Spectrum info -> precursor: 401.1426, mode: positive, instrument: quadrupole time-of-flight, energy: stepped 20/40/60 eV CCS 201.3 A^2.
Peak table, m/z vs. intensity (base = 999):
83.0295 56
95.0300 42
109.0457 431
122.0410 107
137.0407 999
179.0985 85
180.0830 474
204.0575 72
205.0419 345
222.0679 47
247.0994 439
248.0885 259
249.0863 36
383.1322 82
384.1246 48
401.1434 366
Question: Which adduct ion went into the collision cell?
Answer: [M+H]+
Question: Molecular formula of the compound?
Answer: C20H18F2N4O3
Question: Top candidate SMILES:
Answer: Cc1ccc(C(=O)NCCNC(=O)c2nn(-c3ccc(F)cc3)cc2O)cc1F
